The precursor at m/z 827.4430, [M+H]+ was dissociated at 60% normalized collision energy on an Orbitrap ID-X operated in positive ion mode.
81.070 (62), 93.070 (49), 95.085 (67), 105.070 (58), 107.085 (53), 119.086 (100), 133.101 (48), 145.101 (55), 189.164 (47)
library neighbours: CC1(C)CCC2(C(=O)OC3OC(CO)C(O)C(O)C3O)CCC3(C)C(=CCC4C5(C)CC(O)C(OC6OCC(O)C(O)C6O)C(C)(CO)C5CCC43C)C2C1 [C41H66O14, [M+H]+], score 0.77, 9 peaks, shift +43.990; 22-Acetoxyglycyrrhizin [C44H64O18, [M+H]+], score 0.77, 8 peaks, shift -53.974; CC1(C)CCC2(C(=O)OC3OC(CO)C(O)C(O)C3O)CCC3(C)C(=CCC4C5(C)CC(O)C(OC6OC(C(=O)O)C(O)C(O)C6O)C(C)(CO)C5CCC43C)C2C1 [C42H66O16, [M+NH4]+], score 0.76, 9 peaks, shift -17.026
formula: C42H66O16
fragments: 145.101 C11H13+; 133.101 C10H13+; 119.086 C9H11+; 107.085 C8H11+; 105.070 C8H9+; 95.085 C7H11+; 93.070 C7H9+; 81.070 C6H9+
class: Prenol lipids / Terpene glycosides
smiles: C12CCC3(C)C(CC=C4C5CC(C)(C)CCC5(C(=O)OC5OC(CO)C(O)C(O)C5O)CCC43C)C1(C)CCC(OC1OC(C(=O)O)C(O)C(O)C1O)C2(CO)CO
